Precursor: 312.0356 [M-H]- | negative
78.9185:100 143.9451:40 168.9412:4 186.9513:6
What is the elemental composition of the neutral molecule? C12H16BrN3O2. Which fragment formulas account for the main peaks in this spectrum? 186.9513 C5H4BrN2O-; 168.9412 C5H2BrN2-; 143.9451 C4H3BrN-; 78.9185 Br-. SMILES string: CC1CCC(C(N)=O)CN1C(=O)c1cc(Br)c[nH]1. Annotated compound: 1-(4-bromo-1H-pyrrole-2-carbonyl)-6-methylpiperidine-3-carboxamide. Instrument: Bruker timsTOF Pro 2. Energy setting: 60 eV. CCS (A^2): 173.0.
